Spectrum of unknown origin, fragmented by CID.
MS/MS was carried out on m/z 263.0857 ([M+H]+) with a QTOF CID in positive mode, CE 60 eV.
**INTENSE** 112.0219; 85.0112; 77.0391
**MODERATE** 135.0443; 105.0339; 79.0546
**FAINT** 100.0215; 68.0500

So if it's [M+H]+, the molecule itself is 263.0857 - 1.0073 = 262.0784 Da.
Formula: C13H14N2O2S, +3.1 ppm, RDBE 8 (one of 33 candidates at 10 ppm).
Fragments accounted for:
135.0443 C8H7O2+, loss of C5H8N2S
112.0219 C5H6NS+, loss of C8H9NO2
105.0339 C7H5O+, loss of C6H10N2OS
79.0546 C6H7+, loss of C7H8N2O2S
77.0391 C6H5+, loss of C7H10N2O2S; phenyl
Fragment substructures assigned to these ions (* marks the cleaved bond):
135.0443 *Cc1cccc2c1OCO2
112.0219 *Cc1scnc1C
Name: [(1,3-dioxaindan-4-yl)methyl][(4-methyl-1,3-thiazol-5-yl)methyl]amine; Formula: C13H14N2O2S; SMILES: c1nc(C)c(CNCc2cccc3c2OCO3)s1
